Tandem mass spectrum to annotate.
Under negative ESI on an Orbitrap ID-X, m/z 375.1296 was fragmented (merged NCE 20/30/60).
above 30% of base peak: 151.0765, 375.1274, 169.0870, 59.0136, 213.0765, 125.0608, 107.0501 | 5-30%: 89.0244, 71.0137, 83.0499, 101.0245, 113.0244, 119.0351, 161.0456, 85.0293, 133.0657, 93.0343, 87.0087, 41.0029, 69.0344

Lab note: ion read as [M-H]-, so M = 375.1296 + 1.0073 = 376.1369 Da.
Of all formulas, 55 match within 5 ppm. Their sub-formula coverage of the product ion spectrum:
C16H24O10 -0.2 ppm, 100%
C11H21N8O5P -1.0 ppm, 100%
C17H28O5S2 -2.5 ppm, 100%
C13H16N10O4 +3.4 ppm, 100%
Tie-break: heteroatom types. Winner C16H24O10 (-0.2 ppm, RDBE 5); runner-up C17H28O5S2 needs more element kinds.
Fragment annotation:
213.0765 C10H13O5-, loss of an anhydrohexose (C6H10O5)
169.0870 C9H13O3-, loss of C7H10O7
151.0765 C9H11O2-, loss of C7H12O8
125.0608 C7H9O2-, loss of C9H14O8
107.0501 C7H7O-, loss of C9H16O9
89.0244 C3H5O3-, loss of C13H18O7
83.0499 C5H7O-, loss of C11H16O9
71.0137 C3H3O2-, loss of C13H20O8
59.0136 C2H3O2-, loss of C14H20O8; acetate or sugar cross-ring ion
Biosynthetic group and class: Terpenoids; Monoterpenoids
Anyone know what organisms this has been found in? Cistanche tubulosa, Cistanche phelypaea, Utricularia australis, among others
So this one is Mussaenosidic acid, C16H24O10, with SMILES CC1(O)CCC2C(C(=O)O)=COC(OC3OC(CO)C(O)C(O)C3O)C21.
